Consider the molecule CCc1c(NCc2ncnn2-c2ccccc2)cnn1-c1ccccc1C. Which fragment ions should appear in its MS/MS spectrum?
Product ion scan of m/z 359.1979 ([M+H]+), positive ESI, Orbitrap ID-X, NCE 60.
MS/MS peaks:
53.0384 (21) 69.0445 (21)
80.0492 (85)(C5H6N+) 91.0540 (39)(C7H7+)
107.0602 (52)(C6H7N2+) 117.0572 (10)
118.0649 (40) 119.0602 (9)
144.0807 (10) 146.0711 (100)(C8H8N3+)
146.0963 (52) 157.0759 (9)(C10H9N2+)
159.0916 (8)(C10H11N2+) 182.0839 (12)(C12H10N2+)
183.0918 (8)(C12H11N2+) 184.0871 (24)(C11H10N3+)
187.1230 (9)(C12H15N2+) 197.1074 (23)(C13H13N2+)
198.1026 (10)(C12H12N3+) 214.1342 (30)(C13H16N3+)
